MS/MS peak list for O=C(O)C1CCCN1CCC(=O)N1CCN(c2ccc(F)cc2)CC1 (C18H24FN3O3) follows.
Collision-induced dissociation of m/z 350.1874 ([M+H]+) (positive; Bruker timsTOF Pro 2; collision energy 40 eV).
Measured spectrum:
S (>30%): 128.0714	100.0767. M (5-30%): 235.1248. W (<5%): 181.1144	70.0669	207.0935	84.0819	304.1825	179.0986.
